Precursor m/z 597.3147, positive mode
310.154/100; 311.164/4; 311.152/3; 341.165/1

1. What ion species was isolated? [2M+Na]+
2. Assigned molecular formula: C16H21N3O2
3. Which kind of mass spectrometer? Bruker timsTOF Pro 2
4. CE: 20 eV
5. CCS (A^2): 235.2
